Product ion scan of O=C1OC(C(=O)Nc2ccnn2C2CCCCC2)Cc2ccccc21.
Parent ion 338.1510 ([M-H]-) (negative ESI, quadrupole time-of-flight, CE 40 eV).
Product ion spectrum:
strong (>30%): 82.0414 [C3H4N3-] 108.0206 [C4H2N3O-] 212.0827 [C12H10N3O-] 294.1618 [C18H20N3O-]
medium (5-30%): 103.0553 [C8H7-] 164.1194 [C9H14N3-]
weak (<5%): 170.0712 [C10H8N3-]
CCS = 178.4
